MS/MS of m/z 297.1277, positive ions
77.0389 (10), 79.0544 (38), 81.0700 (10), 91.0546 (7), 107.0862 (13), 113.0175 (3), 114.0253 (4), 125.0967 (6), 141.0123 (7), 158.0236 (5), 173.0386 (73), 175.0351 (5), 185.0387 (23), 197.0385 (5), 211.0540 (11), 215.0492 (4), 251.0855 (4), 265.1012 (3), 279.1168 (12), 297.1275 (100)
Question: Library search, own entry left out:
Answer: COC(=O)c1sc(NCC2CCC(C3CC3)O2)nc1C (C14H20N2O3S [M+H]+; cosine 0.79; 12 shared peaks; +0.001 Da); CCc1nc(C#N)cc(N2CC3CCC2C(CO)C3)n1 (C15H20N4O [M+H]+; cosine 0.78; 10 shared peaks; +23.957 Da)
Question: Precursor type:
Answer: [M+H]+
Question: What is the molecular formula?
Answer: C14H20N2O3S
Question: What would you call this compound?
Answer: methyl 2-[({hexahydro-2H-cyclopenta[b]furan-2-yl}methyl)amino]-4-methyl-1,3-thiazole-5-carboxylate
Question: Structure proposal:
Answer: C1(CNc2nc(C)c(C(=O)OC)s2)CC2CCCC2O1
Question: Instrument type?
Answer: Bruker timsTOF Pro 2
Question: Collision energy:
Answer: stepped 20/40/60 eV
Question: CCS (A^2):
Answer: 167.5
